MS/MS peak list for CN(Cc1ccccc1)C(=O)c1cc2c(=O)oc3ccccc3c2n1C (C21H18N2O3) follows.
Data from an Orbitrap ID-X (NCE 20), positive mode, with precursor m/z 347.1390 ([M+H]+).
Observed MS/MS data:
[91.0537,0.22] "C7H7+"; [212.0703,0.02]; [226.0495,0.03] "C13H8NO3+"; [290.1175,0.06]; [347.1386,1.00] "C21H19N2O3+"
